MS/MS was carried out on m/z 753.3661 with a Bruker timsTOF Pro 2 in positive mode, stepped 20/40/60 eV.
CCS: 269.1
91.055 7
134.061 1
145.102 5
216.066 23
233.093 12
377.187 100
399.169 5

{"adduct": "[2M+H]+", "formula": "C23H24N2O3", "diagnostic_ions": "91.055 = benzyl/tropylium", "smiles": "O=C(NCC1(c2ccccc2)CCC1)c1ccc(CN2C(=O)CCC2=O)cc1", "name": "4-[(2,5-dioxopyrrolidin-1-yl)methyl]-N-[(1-phenylcyclobutyl)methyl]benzamide"}
